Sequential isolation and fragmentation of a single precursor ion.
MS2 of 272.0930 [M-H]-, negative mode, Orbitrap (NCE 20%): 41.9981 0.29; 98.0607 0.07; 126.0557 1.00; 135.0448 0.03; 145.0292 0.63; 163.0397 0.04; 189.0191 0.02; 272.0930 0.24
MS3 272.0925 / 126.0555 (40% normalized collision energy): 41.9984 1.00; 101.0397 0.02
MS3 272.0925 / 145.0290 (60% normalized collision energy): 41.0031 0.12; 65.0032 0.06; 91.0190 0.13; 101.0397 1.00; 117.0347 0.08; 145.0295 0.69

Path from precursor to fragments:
C15H14NO4-, minus C9H6O2 gives C6H8NO2-
C15H14NO4-, minus C6H9NO2 gives C9H5O2-
{"formula": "C15H15NO4", "smiles": "O=C(NCC1(O)CCC1)c1cc(=O)c2ccccc2o1"}
